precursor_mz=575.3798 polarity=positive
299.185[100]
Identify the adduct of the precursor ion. [2M+Na]+
Predicted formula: C15H24N4O
What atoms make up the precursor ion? C30H48N8NaO2+
Exercise: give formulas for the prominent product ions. 299.185 C15H24N4NaO+
Which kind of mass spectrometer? Bruker timsTOF Pro 2
CE: 20 eV
Collision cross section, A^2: 242.0
